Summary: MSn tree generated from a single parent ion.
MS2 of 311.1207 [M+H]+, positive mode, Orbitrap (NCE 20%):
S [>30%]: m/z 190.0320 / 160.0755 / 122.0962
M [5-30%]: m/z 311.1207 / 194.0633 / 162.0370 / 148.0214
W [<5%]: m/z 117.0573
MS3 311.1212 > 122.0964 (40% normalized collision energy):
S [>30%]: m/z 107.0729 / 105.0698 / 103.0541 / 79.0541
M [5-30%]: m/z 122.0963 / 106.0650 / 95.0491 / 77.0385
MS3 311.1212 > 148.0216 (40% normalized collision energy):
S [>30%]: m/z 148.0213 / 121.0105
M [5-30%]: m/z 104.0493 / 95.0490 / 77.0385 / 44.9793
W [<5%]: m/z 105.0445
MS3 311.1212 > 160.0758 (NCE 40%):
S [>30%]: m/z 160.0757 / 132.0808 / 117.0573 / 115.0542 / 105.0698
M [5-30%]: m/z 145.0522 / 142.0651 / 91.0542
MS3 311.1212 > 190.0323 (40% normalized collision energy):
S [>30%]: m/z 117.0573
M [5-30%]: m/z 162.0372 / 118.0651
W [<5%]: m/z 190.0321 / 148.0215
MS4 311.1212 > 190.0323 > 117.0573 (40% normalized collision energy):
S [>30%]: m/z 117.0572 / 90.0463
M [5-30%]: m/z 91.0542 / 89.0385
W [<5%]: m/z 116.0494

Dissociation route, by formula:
C18H19N2OS+ -(C10H7NOS)-> C8H12N+
C18H19N2OS+ -(C10H13NO)-> C8H6NS+
C18H19N2OS+ -(C8H9NS)-> C10H10NO+
C18H19N2OS+ -(C8H11N)-> C10H8NOS+ -(C2HOS)-> C8H7N+
Which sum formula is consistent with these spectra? C18H18N2OS. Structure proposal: Cc1cc(C)cc(NC(=O)CSc2c[nH]c3ccccc23)c1. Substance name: N-(3,5-dimethylphenyl)-2-(1H-indol-3-ylsulfanyl)acetamide.
